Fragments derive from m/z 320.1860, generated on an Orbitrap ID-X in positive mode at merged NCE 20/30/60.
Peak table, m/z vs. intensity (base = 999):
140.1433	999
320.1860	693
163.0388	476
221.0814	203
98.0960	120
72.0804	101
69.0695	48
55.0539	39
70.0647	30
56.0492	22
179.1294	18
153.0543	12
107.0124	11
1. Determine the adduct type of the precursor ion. [M+H]+
2. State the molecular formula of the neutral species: C18H25NO4
3. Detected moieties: ester, tertiary amine, benzene ring, piperidine
4. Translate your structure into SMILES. CC1CCN(CC(C)OC(=O)c2ccc3c(c2)OCCO3)CC1
